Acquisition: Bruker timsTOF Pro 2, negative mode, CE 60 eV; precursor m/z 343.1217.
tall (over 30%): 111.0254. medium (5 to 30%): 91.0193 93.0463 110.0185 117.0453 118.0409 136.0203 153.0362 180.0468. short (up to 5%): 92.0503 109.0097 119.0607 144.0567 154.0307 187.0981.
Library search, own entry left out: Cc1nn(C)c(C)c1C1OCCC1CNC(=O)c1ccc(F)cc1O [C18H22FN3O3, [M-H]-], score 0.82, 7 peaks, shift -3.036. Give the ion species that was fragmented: [M-H]-. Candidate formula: C17H17FN4O3. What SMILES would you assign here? NC(=O)c1cccnc1N1CCN(C(=O)c2ccc(F)cc2O)CC1. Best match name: 2-[4-(4-fluoro-2-hydroxybenzoyl)piperazin-1-yl]pyridine-3-carboxamide.
